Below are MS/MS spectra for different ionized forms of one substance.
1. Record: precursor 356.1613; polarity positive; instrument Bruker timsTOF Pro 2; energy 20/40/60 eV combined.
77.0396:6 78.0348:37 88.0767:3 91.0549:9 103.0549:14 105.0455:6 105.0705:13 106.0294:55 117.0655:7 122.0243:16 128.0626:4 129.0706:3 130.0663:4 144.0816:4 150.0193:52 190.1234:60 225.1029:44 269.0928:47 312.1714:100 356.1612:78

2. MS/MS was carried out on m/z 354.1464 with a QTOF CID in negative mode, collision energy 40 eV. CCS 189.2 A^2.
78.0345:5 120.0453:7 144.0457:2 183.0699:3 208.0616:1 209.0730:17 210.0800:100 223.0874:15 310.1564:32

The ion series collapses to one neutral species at 355.1540 from 356.1613 as [M+H]+; 355.1537 from 354.1464 as [M-H]-.
formula: C19H21N3O4
fragments: from the [M+H]+ precursor, 312.1714 C18H22N3O2+; 269.0928 C15H13N2O3+; 190.1234 C12H16NO+; 150.0193 C7H4NO3+; 106.0294 C6H4NO+
smiles: O=C(NC(CN1CCOCC1)c1ccccc1)c1ccc(C(=O)O)nc1
name: 5-{[2-(morpholin-4-yl)-1-phenylethyl]carbamoyl}pyridine-2-carboxylic acid
